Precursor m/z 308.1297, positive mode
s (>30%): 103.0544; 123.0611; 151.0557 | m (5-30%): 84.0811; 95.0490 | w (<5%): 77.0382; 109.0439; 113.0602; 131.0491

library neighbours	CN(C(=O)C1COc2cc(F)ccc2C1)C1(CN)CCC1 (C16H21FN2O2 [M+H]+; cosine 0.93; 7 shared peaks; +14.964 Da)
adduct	[M+H]+
formula	C16H18FNO4
diagnostic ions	109.0439 = fluorobenzyl, 77.0382 = phenyl
name	3-cyclopropyl-2-[(7-fluoro-3,4-dihydro-2H-1-benzopyran-3-yl)formamido]propanoic acid
smiles	O=C(NC(CC1CC1)C(=O)O)C1COc2cc(F)ccc2C1
instrument	Bruker timsTOF Pro 2
collision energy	40 eV
ccs	167.8
